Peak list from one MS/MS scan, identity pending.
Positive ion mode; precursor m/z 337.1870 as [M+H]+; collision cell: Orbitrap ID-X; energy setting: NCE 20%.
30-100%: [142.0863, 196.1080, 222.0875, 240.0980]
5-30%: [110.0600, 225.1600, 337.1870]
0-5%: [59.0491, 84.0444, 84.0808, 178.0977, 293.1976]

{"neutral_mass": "336.1798", "formula": "C16H24N4O4", "smiles": "CC1CN(C(=O)N2CCC(n3ccc(C(=O)O)n3)CC2)CC(C)O1"}
